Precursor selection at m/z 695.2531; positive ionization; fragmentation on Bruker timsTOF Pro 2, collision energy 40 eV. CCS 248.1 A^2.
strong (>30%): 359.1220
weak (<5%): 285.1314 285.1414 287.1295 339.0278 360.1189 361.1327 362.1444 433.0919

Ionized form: [2M+Na]+
Elemental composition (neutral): C16H20N2O6
Identify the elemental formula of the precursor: C32H40N4NaO12+
Key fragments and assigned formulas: 359.1220 C16H20N2NaO6+
